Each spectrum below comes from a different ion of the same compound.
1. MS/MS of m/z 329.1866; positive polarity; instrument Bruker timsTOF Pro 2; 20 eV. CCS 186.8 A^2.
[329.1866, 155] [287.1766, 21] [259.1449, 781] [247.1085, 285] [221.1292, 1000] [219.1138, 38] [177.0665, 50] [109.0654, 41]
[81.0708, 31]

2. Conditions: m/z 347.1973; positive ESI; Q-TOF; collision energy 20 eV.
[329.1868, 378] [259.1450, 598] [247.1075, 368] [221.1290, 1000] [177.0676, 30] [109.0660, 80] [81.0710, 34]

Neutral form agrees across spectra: 346.1899 from 329.1866 as [M+H-H2O]+; 346.1900 from 347.1973 as [M+H]+.
1. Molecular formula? C19H26N2O4
2. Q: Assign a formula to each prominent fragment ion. from the [M+H]+ precursor, 329.1868 C19H25N2O3+; 259.1450 C15H19N2O2+; 247.1075 C13H15N2O3+; 221.1290 C12H17N2O2+; 109.0660 C7H9O+
3. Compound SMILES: CN1C(=O)C(C)(C)COc2ccc(NC(=O)CC3(O)CCCC3)cc21
